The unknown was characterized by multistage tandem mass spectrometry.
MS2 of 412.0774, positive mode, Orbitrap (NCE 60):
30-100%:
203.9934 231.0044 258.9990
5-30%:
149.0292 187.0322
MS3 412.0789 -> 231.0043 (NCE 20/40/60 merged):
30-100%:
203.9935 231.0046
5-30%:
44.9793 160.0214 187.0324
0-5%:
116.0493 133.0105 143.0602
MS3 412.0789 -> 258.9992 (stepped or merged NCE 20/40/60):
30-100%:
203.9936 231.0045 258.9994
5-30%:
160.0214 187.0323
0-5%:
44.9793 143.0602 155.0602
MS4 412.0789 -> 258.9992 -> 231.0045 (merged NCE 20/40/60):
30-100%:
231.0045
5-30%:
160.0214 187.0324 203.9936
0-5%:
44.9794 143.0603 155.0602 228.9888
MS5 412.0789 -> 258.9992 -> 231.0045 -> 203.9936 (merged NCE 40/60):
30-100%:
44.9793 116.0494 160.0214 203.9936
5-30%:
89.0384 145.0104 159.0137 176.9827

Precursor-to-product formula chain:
C20H18N3O3S2+ -(C9H11NO3)-> C11H7N2S2+
C20H18N3O3S2+ -(C8H11NO2)-> C12H7N2OS2+ -(CO)-> C11H7N2S2+ -(CHN)-> C10H6NS2+
Fragmented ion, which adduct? [M+H]+. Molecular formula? C20H17N3O3S2. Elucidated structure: COc1ccc(OC)c(NC(=O)c2sc3nc(-c4cccs4)ccc3c2N)c1.
